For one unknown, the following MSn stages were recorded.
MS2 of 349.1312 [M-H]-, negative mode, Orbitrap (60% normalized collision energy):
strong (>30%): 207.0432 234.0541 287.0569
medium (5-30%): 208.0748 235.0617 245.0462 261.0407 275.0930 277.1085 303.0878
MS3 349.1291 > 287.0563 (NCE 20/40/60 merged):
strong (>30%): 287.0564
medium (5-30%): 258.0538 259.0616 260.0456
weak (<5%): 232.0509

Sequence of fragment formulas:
C19H17N4O3- -(C3H10O)-> C16H7N4O2-
1. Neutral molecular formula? C19H18N4O3
2. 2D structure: C=C(C)C(=O)Nc1cccc(-c2ncnc3[nH]cc(C(=O)OCC)c23)c1
3. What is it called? JAK3-IN-6
